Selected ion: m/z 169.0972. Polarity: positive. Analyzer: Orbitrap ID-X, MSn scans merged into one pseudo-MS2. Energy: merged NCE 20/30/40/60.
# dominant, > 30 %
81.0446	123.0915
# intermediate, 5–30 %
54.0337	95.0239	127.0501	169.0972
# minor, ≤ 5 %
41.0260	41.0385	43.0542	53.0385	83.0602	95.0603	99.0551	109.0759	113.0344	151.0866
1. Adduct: [M+H]+
2. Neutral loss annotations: C3H6 (propene) to 127.0501; CH2O2 (formic acid (or H2O + CO)) to 123.0915
3. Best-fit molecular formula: C8H12N2O2
4. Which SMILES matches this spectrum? CC(C)n1ccc(CC(=O)O)n1
